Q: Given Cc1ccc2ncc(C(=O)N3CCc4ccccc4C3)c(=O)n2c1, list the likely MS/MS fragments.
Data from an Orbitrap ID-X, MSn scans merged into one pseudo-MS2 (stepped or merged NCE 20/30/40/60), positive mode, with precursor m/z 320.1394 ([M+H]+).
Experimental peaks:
(110.060 100),(132.081 82) [C9H10N+],(320.139 68) [C19H18N3O2+],(187.050 62) [C10H7N2O2+],(189.066 49) [C10H9N2O2+],(161.071 43) [C9H9N2O+],(119.060 34) [C7H7N2+],(65.038 33)
